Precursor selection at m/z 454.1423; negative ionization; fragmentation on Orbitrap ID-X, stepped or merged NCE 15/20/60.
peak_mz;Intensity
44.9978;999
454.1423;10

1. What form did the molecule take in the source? [M+HCOO]-
2. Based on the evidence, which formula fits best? C22H20FN3O4
3. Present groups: amide, alcohol, benzene ring, piperazine, aryl fluoride
4. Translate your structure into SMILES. O=C(c1ccc(-c2nc3ccc(F)cc3o2)cc1)N1CCN(C(=O)C2(O)CC2)CC1
